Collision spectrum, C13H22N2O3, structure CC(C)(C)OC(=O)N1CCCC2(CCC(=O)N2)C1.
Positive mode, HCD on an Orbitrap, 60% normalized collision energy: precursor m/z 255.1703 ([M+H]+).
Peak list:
| mz | abundance |
| --- | --- |
| 55.0175 | 3 |
| 57.0696 | 4 |
| 81.0569 | 3 |
| 84.0439 | 3 |
| 84.0803 | 2 |
| 93.0694 | 2 |
| 96.0803 | 100 |
| 110.0596 | 3 |
| 127.0861 | 24 |
| 138.0912 | 3 |
| 139.0861 | 3 |
| 140.0703 | 10 |
| 181.0967 | 7 |
